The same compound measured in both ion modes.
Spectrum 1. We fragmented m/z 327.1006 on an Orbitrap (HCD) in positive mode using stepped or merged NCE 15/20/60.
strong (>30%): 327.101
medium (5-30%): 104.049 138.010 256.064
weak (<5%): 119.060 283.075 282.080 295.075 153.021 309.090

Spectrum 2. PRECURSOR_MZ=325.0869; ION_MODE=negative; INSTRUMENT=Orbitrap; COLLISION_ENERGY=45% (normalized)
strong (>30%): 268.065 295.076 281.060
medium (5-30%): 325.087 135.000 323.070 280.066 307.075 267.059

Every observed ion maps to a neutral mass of 326.0933 from 327.1006 as [M+H]+, 326.0942 from 325.0869 as [M-H]-.
Elemental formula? C17H15ClN4O. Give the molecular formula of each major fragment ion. from the [M-H]- precursor, 307.075 C17H12ClN4-; 295.076 C16H12ClN4-; 281.060 C15H10ClN4-; 280.066 C16H11ClN3-; 268.065 C15H11ClN3-. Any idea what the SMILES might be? OCCNc1nc(-c2ccccc2)nnc1-c1ccc(Cl)cc1.
